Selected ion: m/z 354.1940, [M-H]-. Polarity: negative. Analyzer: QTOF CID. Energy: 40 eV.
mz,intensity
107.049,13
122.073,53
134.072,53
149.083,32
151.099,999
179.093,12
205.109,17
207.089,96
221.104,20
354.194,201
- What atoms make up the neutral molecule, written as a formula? C19H25N5O2
- What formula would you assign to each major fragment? 207.089 C9H11N4O2-, 151.099 C7H11N4-, 149.083 C7H9N4-, 134.072 C7H8N3-, 122.073 C6H8N3-
- Structure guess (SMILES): O=C(C1CN(Cc2ccccc2)CCO1)N1CCC(c2nnc[nH]2)CC1
